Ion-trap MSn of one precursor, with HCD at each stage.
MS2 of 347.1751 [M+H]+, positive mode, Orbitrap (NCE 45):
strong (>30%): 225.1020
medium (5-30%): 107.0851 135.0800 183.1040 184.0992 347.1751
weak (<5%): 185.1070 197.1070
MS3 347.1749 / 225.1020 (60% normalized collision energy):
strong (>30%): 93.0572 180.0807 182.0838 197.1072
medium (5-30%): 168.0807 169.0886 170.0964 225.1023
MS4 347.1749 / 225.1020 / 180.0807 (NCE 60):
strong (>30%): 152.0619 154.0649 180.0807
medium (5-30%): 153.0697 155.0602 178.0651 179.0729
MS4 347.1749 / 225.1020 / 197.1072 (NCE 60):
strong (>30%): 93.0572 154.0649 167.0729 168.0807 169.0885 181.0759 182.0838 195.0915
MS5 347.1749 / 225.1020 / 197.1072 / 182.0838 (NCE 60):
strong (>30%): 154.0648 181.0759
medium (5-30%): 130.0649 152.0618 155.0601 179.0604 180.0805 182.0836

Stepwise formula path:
C22H23N2O2+, minus C8H10O gives C14H13N2O+, minus CH3NO gives C13H10N+
C22H23N2O2+, minus C8H10O gives C14H13N2O+, minus CO gives C13H13N2+, minus CH3 gives C12H10N2+
formula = C22H22N2O2
smiles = Cc1ccc(OCC(=O)Nc2ccc(Cc3ccncc3)cc2)cc1C
